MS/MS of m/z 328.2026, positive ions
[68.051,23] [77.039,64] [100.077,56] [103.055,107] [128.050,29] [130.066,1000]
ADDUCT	[M+H]+
NEUTRAL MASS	327.1947
FORMULA	C19H25N3O2
SMILES	[nH]1ccc2cccc(CN3CC(OC)CC3C(=O)N3CCCC3)c12
NAME	7-{[(2S,4S)-4-methoxy-2-(pyrrolidine-1-carbonyl)pyrrolidin-1-yl]methyl}-1H-indole
INSTRUMENT	Bruker timsTOF Pro 2
COLLISION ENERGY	60 eV
CCS	177.2
